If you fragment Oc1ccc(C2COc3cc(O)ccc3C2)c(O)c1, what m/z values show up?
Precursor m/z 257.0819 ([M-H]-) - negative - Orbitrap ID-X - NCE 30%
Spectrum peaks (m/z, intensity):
(91.0549 3%) C7H7-; (97.0291 7%); (108.0214 9%) C6H4O2-; (109.0292 46%) C6H5O2-; (121.0292 27%) C7H5O2-; (135.0449 100%) C8H7O2-; (147.0448 31%) C9H7O2-; (148.0528 8%) C9H8O2-; (159.0448 2%); (171.0813 3%); (173.0603 4%); (187.0759 5%); (189.0914 3%); (213.0914 8%) C14H13O2-; (215.0705 10%) C13H11O3-; (239.0704 9%) C15H11O3-; (242.0576 4%) C14H10O4-; (257.0808 29%) C15H13O4-
